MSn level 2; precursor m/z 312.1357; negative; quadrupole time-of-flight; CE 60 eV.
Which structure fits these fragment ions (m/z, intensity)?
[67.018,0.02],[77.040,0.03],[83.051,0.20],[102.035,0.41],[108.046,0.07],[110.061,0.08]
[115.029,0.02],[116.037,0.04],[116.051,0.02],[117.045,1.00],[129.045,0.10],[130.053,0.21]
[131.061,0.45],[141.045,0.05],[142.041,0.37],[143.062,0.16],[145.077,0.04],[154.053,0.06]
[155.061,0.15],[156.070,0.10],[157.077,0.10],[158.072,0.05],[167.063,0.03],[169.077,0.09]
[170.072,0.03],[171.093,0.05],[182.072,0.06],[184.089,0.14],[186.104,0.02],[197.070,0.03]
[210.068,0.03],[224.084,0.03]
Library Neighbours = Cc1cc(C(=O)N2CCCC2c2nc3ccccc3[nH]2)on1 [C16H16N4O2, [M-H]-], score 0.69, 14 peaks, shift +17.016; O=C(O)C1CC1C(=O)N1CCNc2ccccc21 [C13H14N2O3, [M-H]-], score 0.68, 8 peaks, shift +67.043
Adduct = [M-H]-
Candidate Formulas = C17H19N3O3 (+1.1 ppm), C10H16FN9O2 (+6.0 ppm), C15H16FN7 (-6.9 ppm), C12H25FNO5P (-7.9 ppm); 35 CHNOPSFCl formulas within 10 ppm
Formula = C17H19N3O3
Smiles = Cn1c(C2CCCN2C(=O)C2CC2C(=O)O)nc2ccccc21
Name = 2-[2-(1-methyl-1H-1,3-benzodiazol-2-yl)pyrrolidine-1-carbonyl]cyclopropane-1-carboxylic acid
